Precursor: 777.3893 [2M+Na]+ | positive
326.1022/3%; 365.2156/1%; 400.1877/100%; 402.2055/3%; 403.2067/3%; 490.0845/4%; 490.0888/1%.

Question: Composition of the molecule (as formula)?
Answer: C24H27NO3
Question: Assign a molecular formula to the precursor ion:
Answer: C48H54N2NaO6+
Question: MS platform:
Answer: Bruker timsTOF Pro 2
Question: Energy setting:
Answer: 40 eV
Question: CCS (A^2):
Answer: 274.9
